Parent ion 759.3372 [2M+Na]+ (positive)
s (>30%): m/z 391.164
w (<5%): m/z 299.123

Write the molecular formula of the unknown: C21H24N2O4. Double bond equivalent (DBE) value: 11. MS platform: Bruker timsTOF Pro 2. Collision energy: 40 eV. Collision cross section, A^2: 266.6.
